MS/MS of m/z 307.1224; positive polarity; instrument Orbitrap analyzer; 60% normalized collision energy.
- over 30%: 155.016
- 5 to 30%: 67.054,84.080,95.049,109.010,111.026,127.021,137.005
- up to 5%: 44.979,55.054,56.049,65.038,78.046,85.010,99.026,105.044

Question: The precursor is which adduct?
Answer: [M+H]+
Question: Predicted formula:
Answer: C14H18N4O2S
Question: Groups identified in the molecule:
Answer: carboxylic acid, tertiary amine, piperidine, thiophene
Question: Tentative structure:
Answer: Cc1sc(C(=O)O)cc1CN1CCCC(n2cncn2)C1
Question: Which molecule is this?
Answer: 5-methyl-4-{[3-(1H-1,2,4-triazol-1-yl)piperidin-1-yl]methyl}thiophene-2-carboxylic acid
